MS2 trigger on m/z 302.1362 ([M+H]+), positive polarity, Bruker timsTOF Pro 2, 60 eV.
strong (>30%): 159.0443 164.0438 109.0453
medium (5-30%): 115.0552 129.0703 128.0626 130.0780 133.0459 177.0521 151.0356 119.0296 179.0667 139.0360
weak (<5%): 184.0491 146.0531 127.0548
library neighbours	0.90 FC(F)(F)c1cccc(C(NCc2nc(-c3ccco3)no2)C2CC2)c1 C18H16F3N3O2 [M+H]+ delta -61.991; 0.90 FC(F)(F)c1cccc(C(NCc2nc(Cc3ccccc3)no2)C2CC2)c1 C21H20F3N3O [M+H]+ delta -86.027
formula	C15H18F3NO2
fragments	164.0438 C10H6F2+, 151.0356 C9H5F2+, 130.0780 C10H10+, 129.0703 C10H9+, 109.0453 C7H6F+
rdbe	6
smiles	COC(C)C(=O)NC(c1cccc(C(F)(F)F)c1)C1CC1
name	N-[(R)-cyclopropyl[3-(trifluoromethyl)phenyl]methyl]-2-methoxypropanamide
